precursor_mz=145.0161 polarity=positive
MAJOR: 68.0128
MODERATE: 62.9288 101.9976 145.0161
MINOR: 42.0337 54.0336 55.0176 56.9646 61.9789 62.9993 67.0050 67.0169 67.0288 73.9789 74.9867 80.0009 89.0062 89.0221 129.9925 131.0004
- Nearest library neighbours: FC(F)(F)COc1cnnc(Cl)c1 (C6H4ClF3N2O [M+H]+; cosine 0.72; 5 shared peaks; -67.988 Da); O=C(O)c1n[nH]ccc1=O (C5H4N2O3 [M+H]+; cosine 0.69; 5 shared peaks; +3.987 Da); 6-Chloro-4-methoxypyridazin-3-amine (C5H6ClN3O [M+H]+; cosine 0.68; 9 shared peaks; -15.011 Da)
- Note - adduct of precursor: [M+H]+
- Possible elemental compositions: C4H5N2O2P (-0.3 ppm), C5H5ClN2O (-1.5 ppm)
- MolecularFormula: C5H5ClN2O
- What's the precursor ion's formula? C5H6ClN2O+
- Can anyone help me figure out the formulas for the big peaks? 131.0004 C4H4ClN2O+, 101.9976 C3H3ClN2+
- Functional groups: methoxy; aryl chloride
- Identify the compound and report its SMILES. COc1cnnc(Cl)c1
- Identified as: 3-CHLORO-5-METHOXYPYRIDAZINE
- Which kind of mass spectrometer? Orbitrap ID-X
- Collision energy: 60% (normalized)
